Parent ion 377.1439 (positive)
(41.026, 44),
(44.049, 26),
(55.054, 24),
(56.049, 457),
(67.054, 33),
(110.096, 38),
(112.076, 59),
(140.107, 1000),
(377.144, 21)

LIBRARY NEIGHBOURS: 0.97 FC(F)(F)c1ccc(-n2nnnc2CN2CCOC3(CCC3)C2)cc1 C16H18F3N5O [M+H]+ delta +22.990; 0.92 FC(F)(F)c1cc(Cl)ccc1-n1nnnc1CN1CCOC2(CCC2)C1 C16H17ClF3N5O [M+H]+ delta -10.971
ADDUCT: [M+H]+
FORMULA: C18H21FN4O2S
FRAGMENTS: 140.107 C8H14NO+; 112.076 C6H10NO+; 110.096 C7H12N+; 56.049 C3H6N+; 41.026 C2H3N+
GROUPS: amide; tertiary amine; benzene ring; morpholine; aryl fluoride
SMILES: O=C(NCc1ccc(F)cc1)c1nnc(CN2CCOC3(CCC3)C2)s1
INSTRUMENT: Orbitrap ID-X, MSn scans merged into one pseudo-MS2
COLLISION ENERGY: merged NCE 20/30/40/60
